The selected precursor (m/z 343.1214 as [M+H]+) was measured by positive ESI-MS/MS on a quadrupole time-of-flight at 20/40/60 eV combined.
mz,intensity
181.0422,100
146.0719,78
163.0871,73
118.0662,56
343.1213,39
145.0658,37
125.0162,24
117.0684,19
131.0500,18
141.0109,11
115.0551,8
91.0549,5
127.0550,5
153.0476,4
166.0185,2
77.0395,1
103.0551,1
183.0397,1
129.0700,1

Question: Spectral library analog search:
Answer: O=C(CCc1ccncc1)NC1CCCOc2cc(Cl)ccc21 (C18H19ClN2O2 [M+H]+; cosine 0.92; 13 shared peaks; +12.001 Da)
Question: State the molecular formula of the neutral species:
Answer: C19H19ClN2O2
Question: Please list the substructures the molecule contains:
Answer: amide, benzene ring, pyridine, aryl chloride
Question: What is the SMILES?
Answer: O=C(NC1CCCOc2c(Cl)cccc21)C1CCc2cccnc21
